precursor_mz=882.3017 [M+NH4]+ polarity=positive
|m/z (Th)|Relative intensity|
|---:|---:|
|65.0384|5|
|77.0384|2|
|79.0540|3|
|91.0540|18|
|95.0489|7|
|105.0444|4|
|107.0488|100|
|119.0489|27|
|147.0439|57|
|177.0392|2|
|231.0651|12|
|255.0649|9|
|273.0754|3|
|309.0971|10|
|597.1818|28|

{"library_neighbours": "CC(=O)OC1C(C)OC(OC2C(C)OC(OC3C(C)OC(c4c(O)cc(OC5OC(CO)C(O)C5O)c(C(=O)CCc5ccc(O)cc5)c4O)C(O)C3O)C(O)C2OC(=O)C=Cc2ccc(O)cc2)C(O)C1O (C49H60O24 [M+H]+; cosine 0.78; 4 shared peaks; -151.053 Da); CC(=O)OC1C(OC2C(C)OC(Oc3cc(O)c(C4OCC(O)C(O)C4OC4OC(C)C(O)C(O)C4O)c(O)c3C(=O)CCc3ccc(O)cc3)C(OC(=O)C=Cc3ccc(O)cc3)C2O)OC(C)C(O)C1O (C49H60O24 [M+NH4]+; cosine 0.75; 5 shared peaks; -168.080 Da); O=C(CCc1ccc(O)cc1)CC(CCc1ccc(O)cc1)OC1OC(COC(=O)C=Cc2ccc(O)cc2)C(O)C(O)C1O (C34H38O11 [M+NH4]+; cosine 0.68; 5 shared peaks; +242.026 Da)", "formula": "C40H48O21", "fragments": "597.1818 C27H33O15+; 231.0651 C13H11O4+; 147.0439 C9H7O2+; 119.0489 C8H7O+; 107.0488 C7H7O+; 95.0489 C6H7O+; 91.0540 C7H7+; 65.0384 C5H5+", "groups": "carboxylic acid; ester; lactone; phenol; alcohol; glycoside; benzene ring", "smiles": "CC(C)CC1(C(=O)OCc2ccc(OC3OC(CO)C(O)C(O)C3O)cc2)CC(=O)OC(C(=O)O)CC(=O)OCC2OC(O1)C(OC(=O)C=Cc1ccc(O)cc1)C(O)C2O", "instrument": "Orbitrap ID-X", "collision_energy": "merged NCE 15/20/60"}
